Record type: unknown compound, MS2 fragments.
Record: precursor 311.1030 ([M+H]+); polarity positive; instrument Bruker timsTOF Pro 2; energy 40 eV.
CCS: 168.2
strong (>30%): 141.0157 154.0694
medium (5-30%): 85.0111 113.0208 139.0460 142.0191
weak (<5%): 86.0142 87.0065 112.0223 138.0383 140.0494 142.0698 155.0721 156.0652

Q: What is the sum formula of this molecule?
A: C15H16F2N2OS
Q: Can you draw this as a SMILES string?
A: CC(C)c1nc(CCNC(=O)c2ccc(F)cc2F)cs1
